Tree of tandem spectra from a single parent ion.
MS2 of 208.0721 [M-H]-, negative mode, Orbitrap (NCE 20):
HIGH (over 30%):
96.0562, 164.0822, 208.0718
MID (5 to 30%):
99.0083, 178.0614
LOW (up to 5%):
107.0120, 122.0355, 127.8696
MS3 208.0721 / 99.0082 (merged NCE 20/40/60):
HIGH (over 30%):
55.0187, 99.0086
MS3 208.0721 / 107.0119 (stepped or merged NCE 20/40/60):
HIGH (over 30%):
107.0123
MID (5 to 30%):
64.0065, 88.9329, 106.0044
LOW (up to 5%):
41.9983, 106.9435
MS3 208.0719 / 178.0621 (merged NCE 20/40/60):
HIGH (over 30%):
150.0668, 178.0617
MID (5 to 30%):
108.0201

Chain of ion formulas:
C9H10N3O3-, minus C5H7N3 gives C4H3O3-
C9H10N3O3-, minus C5H9O2 gives C4HN3O-
C9H10N3O3-, minus CH2O gives C8H8N3O2-
Question: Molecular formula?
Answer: C9H11N3O3
Question: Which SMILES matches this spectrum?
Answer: n1(C)cc(N2CC(C(=O)O)CC2=O)cn1
Question: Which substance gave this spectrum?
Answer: 1-(1-methyl-1H-pyrazol-4-yl)-5-oxopyrrolidine-3-carboxylic acid
